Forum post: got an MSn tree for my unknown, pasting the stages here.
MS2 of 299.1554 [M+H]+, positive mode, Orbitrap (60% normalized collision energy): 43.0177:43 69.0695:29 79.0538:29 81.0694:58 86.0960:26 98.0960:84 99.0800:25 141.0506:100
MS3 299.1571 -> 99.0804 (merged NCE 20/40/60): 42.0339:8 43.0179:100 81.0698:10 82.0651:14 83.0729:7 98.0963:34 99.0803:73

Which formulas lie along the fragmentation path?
C15H21F2N2O2+ -(C9H10F2N2O)-> C6H11O+
formula	C15H20F2N2O2
smiles	CC1(C)OCCC1NC(=O)NCc1ccc(C(F)F)cc1
